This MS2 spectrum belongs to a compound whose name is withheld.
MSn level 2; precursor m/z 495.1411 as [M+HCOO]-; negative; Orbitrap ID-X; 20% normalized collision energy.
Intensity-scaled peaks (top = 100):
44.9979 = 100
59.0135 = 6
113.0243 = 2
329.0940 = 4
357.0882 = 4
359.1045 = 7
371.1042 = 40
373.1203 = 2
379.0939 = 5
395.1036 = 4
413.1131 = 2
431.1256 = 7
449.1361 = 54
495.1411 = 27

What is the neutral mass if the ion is [M+HCOO]-? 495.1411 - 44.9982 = 450.1429 Da.
Exam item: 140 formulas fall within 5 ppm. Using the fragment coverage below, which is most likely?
C17H27F5N2O2S2 -1.1 ppm, 91%
C17H28ClN4O6P -1.3 ppm, 91%
C19H25F3N2O5S -1.6 ppm, 94%
C23H27ClO7 -3.6 ppm, 97%
In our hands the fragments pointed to C23H27ClO7: -3.6 ppm, RDBE 10.
Peak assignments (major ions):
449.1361 C23H26ClO7-, loss of formic acid from the adduct (CH2O2)
431.1256 C23H24ClO6-, loss of CH4O3
371.1042 C21H20ClO4-, loss of C3H8O5
359.1045 C20H20ClO4-, loss of C4H8O5
59.0135 C2H3O2-, loss of C22H25ClO7
The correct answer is Empagliflozin, C23H27ClO7, SMILES OC1C(O)C(CO)OC(c2ccc(Cl)c(Cc3ccc(OC4CCOC4)cc3)c2)C1O.
What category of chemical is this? Carbohydrates and carbohydrate conjugates
